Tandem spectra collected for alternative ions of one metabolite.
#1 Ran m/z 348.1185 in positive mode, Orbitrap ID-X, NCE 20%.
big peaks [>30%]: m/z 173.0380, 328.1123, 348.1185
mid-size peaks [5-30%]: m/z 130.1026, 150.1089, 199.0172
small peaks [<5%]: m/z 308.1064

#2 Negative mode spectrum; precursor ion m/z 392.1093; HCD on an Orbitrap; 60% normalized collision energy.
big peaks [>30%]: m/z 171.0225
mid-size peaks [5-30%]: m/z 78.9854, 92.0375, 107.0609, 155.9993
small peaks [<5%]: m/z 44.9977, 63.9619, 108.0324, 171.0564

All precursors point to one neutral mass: 347.1112 from 348.1185 as [M+H]+, 347.1111 from 392.1093 as [M+HCOO]-.
Q: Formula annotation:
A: C14H19F2N3O3S
Q: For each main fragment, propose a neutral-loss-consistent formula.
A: from the [M+H]+ precursor, 328.1123 C14H19FN3O3S+, 199.0172 C7H7N2O3S+, 173.0380 C6H9N2O2S+, 150.1089 C7H14F2N+, 130.1026 C7H13FN+
Q: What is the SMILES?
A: CS(=O)(=O)c1ccnc(NC(=O)NCCC2CCC(F)(F)C2)c1
